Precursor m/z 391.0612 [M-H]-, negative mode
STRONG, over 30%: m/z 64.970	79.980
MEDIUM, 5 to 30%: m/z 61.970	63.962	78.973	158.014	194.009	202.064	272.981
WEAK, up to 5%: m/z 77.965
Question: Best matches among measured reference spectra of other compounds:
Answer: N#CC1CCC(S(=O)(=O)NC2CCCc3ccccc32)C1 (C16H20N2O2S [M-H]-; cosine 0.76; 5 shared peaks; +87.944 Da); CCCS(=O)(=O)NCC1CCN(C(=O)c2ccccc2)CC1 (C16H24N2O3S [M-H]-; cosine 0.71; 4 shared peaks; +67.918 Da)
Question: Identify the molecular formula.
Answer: C18H20N2O2S3
Question: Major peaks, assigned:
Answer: 77.965 NO2S-
Question: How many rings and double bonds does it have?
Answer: 10
Question: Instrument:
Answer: Orbitrap ID-X
Question: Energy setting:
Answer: 60% (normalized)
